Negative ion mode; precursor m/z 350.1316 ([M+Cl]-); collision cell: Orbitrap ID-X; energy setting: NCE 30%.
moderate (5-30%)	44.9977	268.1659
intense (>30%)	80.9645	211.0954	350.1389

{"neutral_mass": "315.1617", "candidate_formulas": "C22H21NO (-0.4 ppm), C14H25N3O3S (+1.7 ppm), C12H27F2N3S2 (+2.4 ppm), C19H22FNO2 (-4.0 ppm), C11H24ClF2N5O (-4.9 ppm); 17 CHNOPSFCl formulas within 5 ppm", "formula": "C14H25N3O3S", "smiles": "N(CCCNC(=O)C1CSCN1C(=O)C(C)(C)C)C(C)=O"}
